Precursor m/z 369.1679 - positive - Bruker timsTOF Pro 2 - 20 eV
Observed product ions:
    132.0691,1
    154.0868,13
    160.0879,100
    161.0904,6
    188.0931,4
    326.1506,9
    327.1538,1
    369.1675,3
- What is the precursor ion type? [M+H]+
- Theoretical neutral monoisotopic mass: 368.1597
- m/z 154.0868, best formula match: C8H12NO2+
- m/z 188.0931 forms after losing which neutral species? C9H11NO3
- Neutral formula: C18H20N6O3
- Which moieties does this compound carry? amide, methoxy, aniline nitrogen, benzene ring
- Suggested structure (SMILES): COc1ccc(OC)c(NC(=O)CNc2cccc(-n3nnnc3C)c2)c1
